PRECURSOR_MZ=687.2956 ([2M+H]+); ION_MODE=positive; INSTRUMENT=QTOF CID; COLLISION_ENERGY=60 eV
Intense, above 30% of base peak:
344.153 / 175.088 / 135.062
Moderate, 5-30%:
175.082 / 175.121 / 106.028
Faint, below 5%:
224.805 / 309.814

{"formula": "C20H17N5O", "smiles": "N#Cc1cnc2ccccc2c1NC1CCN(C(=O)c2ccccn2)C1"}
